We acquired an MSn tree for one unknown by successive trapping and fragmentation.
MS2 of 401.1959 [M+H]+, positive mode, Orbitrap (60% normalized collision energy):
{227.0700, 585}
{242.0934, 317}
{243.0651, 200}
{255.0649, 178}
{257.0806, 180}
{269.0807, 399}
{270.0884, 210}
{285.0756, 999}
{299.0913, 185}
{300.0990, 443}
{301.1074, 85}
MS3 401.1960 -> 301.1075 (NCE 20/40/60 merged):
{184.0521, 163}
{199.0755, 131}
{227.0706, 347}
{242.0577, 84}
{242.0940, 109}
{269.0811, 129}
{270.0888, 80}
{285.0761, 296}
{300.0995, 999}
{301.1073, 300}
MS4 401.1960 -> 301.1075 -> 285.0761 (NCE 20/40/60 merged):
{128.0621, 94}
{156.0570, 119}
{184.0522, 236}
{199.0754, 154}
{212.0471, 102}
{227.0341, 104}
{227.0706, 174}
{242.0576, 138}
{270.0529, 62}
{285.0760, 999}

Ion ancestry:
C23H29O6+ -(C6H12O)-> C17H17O5+ -(CH4)-> C16H13O5+
What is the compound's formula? C23H28O6
Chemical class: Phenylpropanoids and polyketides > Tannins > Hydrolyzable tannins
Natural-product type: Shikimates and Phenylpropanoids > Lignans > Dibenzocyclooctadienes lignans
Molecule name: Schisandrin B
Give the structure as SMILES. O(C)c1c(OC)cc2c(c1OC)-c1c(cc3c(c1OC)OCO3)CC(C)C(C)C2
